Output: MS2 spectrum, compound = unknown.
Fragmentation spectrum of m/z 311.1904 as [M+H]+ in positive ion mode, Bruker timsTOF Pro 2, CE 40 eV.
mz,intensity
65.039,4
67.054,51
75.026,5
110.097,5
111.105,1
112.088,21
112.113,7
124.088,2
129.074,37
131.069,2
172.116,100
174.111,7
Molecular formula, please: C15H26N4OS
Q: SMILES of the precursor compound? CCSC1CCC(N(C)CC(=O)Nc2cc(C)nn2C)C1
